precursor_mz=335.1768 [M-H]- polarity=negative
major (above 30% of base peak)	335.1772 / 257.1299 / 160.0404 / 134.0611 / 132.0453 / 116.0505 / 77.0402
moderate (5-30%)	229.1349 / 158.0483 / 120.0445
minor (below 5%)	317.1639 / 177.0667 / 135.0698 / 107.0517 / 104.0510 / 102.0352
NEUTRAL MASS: 336.1838
FORMULA: C21H24N2O2
PRECURSOR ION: C21H23N2O2-
FRAGMENTS: 160.0404 C9H6NO2-; 134.0611 C8H8NO-; 132.0453 C8H6NO-; 116.0505 C8H6N-; 77.0402 C6H5-
GROUPS: amide; benzene ring
SMILES: O=C(CNC(=O)c1ccccc1)NC1CCC(c2ccccc2)CC1
INSTRUMENT: Bruker timsTOF Pro 2
COLLISION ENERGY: 40 eV
CCS: 194.4
